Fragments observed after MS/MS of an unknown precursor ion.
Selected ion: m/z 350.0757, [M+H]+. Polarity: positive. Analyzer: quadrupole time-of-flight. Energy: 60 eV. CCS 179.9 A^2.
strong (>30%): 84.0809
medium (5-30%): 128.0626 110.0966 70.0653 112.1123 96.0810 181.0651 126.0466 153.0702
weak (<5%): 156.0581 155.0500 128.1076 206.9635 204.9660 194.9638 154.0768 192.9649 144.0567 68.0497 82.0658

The [M+H]+ assignment implies a neutral mass of 350.0757 - 1.0073 = 349.0684 Da.
The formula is C17H20BrNO2 (+2.0 ppm, RDBE 8).
Working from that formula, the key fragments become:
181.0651 C13H9O+, loss of C4H12BrNO
128.0626 C10H8+, loss of C7H13BrNO2
112.1123 C7H14N+, loss of C10H7BrO2
110.0966 C7H12N+, loss of C10H9BrO2
96.0810 C6H10N+, loss of C11H11BrO2
84.0809 C5H10N+, loss of C12H11BrO2
70.0653 C4H8N+, loss of C13H13BrO2; pyrrolinium (proline/pyrrolidine immonium)
The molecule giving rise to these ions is c12ccc(OCC(O)CN3CCCC3)cc1ccc(Br)c2 (C17H20BrNO2).
Alternative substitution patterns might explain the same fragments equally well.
